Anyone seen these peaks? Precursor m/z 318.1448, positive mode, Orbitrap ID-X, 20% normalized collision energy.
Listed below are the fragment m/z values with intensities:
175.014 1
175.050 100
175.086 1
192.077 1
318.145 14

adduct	[M+H]+
candidate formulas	C16H19N3O4 (-0.1 ppm), C16H25ClFNS (-1.6 ppm), C9H19N9O2S (-2.3 ppm), C11H19F4N3O3 (+4.0 ppm); 19 CHNOPSFCl formulas within 5 ppm
formula	C16H19N3O4
fragments	175.050 C9H7N2O2+
smiles	Cn1cc(C(=O)NC2CCC(C(=O)O)CC2)c(-c2ccco2)n1
